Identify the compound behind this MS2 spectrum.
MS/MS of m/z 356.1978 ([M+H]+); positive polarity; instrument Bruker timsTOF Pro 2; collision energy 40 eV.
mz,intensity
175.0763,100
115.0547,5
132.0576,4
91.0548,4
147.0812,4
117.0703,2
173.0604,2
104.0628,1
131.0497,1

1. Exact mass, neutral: 355.1896
2. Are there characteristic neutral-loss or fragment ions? 91.0548 = benzyl/tropylium
3. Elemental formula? C20H25N3O3
4. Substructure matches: amide, methoxy, benzene ring, pyrazole
5. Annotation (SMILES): COc1ccc(C(=O)NC2CCOC2c2cn(C)nc2C)cc1C1CC1
6. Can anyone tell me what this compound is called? 3-cyclopropyl-N-[(2R,3S)-2-(1,3-dimethyl-1H-pyrazol-4-yl)oxolan-3-yl]-4-methoxybenzamide
